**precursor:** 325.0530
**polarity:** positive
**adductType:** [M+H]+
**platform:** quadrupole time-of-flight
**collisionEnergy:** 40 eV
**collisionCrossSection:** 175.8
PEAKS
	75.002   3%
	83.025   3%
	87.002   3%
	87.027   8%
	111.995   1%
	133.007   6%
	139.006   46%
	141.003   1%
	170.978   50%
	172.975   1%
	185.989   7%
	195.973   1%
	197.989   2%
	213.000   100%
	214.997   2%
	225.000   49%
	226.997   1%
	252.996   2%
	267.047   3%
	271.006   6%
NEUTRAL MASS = 324.0448
PRECURSOR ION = C13H14ClN4O2S+
FRAGMENTS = 271.006 C9H8ClN4O2S+, 225.000 C8H6ClN4S+, 213.000 C7H6ClN4S+
FORMULA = C13H13ClN4O2S
RDBE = 9
GROUPS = amide; pyridine; aryl chloride
SMILES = O=C(COCC1CC1)Nc1nc(-c2ncccc2Cl)ns1
